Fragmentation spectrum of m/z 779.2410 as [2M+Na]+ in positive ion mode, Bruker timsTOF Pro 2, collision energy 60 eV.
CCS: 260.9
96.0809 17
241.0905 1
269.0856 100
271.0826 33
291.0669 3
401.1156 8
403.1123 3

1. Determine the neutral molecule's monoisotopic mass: 378.1259
2. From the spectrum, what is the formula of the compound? C18H20ClFN4O2
3. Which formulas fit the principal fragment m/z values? 96.0809 C6H10N+
4. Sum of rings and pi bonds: 10
5. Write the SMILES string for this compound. C1CCN(CC(=O)Nc2cc(Cl)ccc2F)C(c2noc(C3CC3)n2)C1
